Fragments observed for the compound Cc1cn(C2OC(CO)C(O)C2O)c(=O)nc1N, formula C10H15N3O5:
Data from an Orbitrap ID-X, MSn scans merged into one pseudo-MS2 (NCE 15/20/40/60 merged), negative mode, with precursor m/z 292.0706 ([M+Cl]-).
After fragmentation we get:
Dominant: m/z 41.9983 [CNO-] 256.0927 [C10H14N3O5-] 292.0691
Intermediate: m/z 123.0562 [C6H7N2O-] 124.0515 [C5H6N3O-] 166.0618 [C7H8N3O2-]
